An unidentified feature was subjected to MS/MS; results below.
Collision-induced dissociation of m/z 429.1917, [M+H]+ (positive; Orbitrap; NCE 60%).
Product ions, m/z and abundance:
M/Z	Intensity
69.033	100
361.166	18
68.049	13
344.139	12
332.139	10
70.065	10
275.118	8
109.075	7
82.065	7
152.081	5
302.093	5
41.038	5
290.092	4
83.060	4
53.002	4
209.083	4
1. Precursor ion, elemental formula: C25H25N4O3+
2. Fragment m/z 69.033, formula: C4H5O+
3. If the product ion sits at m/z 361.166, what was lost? C4H4O
4. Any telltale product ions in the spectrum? 70.065 = pyrrolinium (proline/pyrrolidine immonium)
5. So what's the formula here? C25H24N4O3
6. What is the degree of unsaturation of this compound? 16
7. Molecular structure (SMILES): o1ccc2cc(-c3ccc(-n4c(CC5CCN(C(=O)C6CC6)C5)n[nH]c4=O)cc3)ccc12
